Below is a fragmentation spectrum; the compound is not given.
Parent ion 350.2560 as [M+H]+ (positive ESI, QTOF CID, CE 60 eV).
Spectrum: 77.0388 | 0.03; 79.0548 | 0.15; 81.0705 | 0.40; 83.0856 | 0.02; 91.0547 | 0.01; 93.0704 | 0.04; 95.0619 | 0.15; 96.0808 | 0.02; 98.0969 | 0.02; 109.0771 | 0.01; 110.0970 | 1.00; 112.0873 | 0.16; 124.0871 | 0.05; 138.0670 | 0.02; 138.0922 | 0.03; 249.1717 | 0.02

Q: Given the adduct [M+H]+, what is the neutral mass? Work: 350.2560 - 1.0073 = 349.2487 Da.
Candidates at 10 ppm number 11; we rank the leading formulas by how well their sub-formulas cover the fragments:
C18H31N5O2 +2.7 ppm, 100%
C23H31N3 -8.8 ppm, 97%
C16H30F3N5 +9.7 ppm, 96%
C13H29F2N9 -7.7 ppm, 95%
C15H32FN5O3 -0.6 ppm, 87%
C18H31N5O2 explains m/z 138.0922 as C8H12NO+, a fragment for which C23H31N3 has no subformula.
Taking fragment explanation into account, C18H31N5O2 ranks highest (+2.7 ppm; RDBE 6).
Which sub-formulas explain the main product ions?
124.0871 C6H10N3+, loss of C12H22N2O2
112.0873 C5H10N3+, loss of C13H22N2O2
110.0970 C7H12N+, loss of C11H20N4O2
95.0619 C5H7N2+, loss of C13H25N3O2
93.0704 C7H9+, loss of C11H23N5O2
81.0705 C6H9+, loss of C12H23N5O2
79.0548 C6H7+, loss of C12H25N5O2
Fragment-to-structure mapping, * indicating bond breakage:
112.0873 *Nc1c(C)n[nH]c1C
110.0970 *CNC1(*)CCCCC1
95.0619 *c1c(C)n[nH]c1C
81.0705 *C1(*)CCCCC1
The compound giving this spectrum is 1-({[(3,5-dimethyl-1H-pyrazol-4-yl)carbamoyl]methyl}amino)-N,N-diethylcyclohexane-1-carboxamide, C18H31N5O2, SMILES CCN(CC)C(=O)C1(NCC(=O)Nc2c(C)n[nH]c2C)CCCCC1.
